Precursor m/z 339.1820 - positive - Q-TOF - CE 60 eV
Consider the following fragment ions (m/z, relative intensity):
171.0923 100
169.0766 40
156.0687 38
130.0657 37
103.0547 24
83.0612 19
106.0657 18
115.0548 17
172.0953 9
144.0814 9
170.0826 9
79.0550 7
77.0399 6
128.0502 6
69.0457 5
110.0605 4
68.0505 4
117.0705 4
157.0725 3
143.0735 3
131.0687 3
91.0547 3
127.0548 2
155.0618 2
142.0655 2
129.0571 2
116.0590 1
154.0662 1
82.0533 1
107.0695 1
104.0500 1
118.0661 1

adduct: [M+H]+
neutral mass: 338.1743
precursor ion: C19H23N4O2+
fragments: 171.0923 C11H11N2+; 169.0766 C11H9N2+; 156.0687 C10H8N2+
diagnostic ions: 77.0399 = phenyl
formula: C19H22N4O2
rdbe: 11
groups: amide, benzene ring, imidazole
smiles: Cc1noc(C)c1CCC(=O)NC(Cc1ncc[nH]1)c1ccccc1
name: 3-(3,5-dimethyl-1,2-oxazol-4-yl)-N-[2-(1H-imidazol-2-yl)-1-phenylethyl]propanamide
